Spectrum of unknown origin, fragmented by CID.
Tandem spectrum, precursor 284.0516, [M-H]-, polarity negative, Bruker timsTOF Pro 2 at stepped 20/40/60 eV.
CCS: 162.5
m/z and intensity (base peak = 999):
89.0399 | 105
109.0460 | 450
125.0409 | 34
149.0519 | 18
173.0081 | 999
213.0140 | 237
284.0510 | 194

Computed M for [M-H]-: 284.0516 + 1.0073 = 285.0589
Elemental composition C11H12FN3O3S (+1.9 ppm, RDBE 7), picked from 41 formulas within 10 ppm.
Main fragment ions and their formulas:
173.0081 C7H6FO2S-, loss of C4H5N3O
109.0460 C7H6F-, loss of C4H5N3O3S
89.0399 C7H5-, loss of C4H6FN3O3S
In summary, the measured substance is CCc1nc(NS(=O)(=O)c2cc(C)cc(F)c2)no1, of composition C11H12FN3O3S.
